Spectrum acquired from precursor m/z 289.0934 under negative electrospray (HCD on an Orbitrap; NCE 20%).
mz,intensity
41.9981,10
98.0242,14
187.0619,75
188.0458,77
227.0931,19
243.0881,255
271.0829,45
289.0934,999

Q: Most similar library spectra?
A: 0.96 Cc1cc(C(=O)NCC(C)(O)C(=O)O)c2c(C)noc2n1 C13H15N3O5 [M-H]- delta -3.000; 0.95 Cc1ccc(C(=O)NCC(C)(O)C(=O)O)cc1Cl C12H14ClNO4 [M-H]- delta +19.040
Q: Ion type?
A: [M-H]-
Q: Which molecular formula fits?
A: C13H14N4O4
Q: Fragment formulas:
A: 271.0829 C13H11N4O3-, 243.0881 C12H11N4O2-, 187.0619 C9H7N4O-
Q: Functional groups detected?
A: carboxylic acid; amide; alcohol; pyridine; imidazole
Q: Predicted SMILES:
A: CC(O)(CNC(=O)c1ccc(-n2ccnc2)nc1)C(=O)O
